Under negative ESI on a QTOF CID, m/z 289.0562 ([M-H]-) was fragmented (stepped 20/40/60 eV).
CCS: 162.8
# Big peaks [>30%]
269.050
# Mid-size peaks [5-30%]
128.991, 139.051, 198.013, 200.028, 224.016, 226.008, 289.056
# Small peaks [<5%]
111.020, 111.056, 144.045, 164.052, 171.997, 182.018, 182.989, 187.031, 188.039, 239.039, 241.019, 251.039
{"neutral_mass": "290.0634", "precursor_ion": "C12H12ClF2N2O2-", "fragments": "269.050 C12H11ClFN2O2-; 226.008 C10H6ClFNO2-; 224.016 C10H6ClFN2O-; 200.028 C9H8ClFNO-; 198.013 C9H6ClFNO-; 164.052 C9H7FNO-; 139.051 C6H7N2O2-; 128.991 C6H3ClF-", "neutral_losses": "FH (hydrogen fluoride) to 269.050", "formula": "C12H13ClF2N2O2", "rdbe": "6", "groups": "amide; benzene ring; aryl fluoride; aryl chloride", "smiles": "C(F)CNC(=O)C(C)NC(=O)c1ccc(F)c(Cl)c1", "name": "2-[(3-chloro-4-fluorophenyl)formamido]-N-(2-fluoroethyl)propanamide"}
